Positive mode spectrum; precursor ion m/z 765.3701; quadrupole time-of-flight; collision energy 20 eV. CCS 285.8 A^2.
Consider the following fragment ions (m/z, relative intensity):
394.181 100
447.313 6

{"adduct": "[2M+Na]+", "neutral_mass": "371.1908", "formula": "C19H27F2NO4", "precursor_ion": "C38H54F4N2NaO8+"}
